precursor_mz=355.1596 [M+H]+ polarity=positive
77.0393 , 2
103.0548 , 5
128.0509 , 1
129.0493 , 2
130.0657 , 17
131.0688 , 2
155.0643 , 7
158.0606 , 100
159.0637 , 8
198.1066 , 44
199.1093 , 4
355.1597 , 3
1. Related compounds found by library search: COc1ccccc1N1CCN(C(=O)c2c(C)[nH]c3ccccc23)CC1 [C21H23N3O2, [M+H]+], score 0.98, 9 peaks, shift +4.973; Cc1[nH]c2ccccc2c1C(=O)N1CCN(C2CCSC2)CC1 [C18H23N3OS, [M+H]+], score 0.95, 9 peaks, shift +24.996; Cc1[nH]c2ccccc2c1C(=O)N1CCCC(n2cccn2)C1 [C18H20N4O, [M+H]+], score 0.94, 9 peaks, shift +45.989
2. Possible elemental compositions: C14H17F3N8 (-1.4 ppm), C20H28Cl2O (+1.7 ppm), C19H22N4OS (+2.5 ppm); 67 CHNOPSFCl formulas within 10 ppm
3. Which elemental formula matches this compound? C19H22N4OS
4. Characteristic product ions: 130.0657 = indolylmethyl (quinolinium)
5. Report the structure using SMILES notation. Cc1sc(N2CCN(C(=O)c3c(C)[nH]c4ccccc34)CC2)nc1C
6. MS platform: Bruker timsTOF Pro 2
7. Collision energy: 20/40/60 eV combined
8. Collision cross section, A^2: 186.4
